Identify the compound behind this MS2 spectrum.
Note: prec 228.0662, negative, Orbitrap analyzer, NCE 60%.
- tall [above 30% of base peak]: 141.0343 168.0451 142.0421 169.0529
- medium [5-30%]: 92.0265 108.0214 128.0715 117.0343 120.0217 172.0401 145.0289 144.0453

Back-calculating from [M-H]-, 228.0662 + 1.0073 yields a neutral mass of 229.0735 Da.
Even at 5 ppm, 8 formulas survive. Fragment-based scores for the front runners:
C13H11NO3 -1.8 ppm, 100%
C7H12N5O2P +2.7 ppm, 99%
C6H8FN7O2 +4.9 ppm, 95%
Fragment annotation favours C13H11NO3, with a -1.8 ppm error and RDBE of 9.
Breaking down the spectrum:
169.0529 C11H7NO-, loss of C2H3O2
168.0451 C11H6NO-, loss of C2H4O2
92.0265 C6H4O-, loss of C7H6NO2
The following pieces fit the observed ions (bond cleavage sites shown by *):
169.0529 *Oc1ccc(-c2cncc(*)c2)cc1
168.0451 *Oc1ccc(-c2cncc(*)c2)cc1
92.0265 *Oc1ccc(*)cc1
The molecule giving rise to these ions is COc1ccc(-c2cncc(C(=O)O)c2)cc1 (C13H11NO3).
